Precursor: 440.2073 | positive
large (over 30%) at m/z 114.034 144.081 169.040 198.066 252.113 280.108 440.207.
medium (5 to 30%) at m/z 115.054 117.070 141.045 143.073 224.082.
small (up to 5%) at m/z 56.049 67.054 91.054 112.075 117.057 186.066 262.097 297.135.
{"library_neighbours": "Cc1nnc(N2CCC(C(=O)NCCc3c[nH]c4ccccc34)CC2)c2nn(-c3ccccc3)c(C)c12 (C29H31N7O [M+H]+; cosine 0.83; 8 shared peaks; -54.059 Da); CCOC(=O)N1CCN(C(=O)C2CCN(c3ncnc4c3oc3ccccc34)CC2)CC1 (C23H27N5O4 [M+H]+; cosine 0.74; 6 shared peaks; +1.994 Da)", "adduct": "[M+H]+", "candidate_formulas": "C18H26F5N5O2 (-1.5 ppm), C26H25N5O2 (-1.8 ppm), C13H29F4N7O3S (+2.6 ppm), C21H28F3N5S (-3.9 ppm); 63 CHNOPSFCl formulas within 5 ppm", "formula": "C26H25N5O2", "smiles": "O=C(NCCc1c[nH]c2ccccc12)C1CCN(c2ncnc3c2oc2ccccc23)CC1", "instrument": "Orbitrap ID-X, MSn scans merged into one pseudo-MS2", "collision_energy": "stepped or merged NCE 20/40/45/60"}
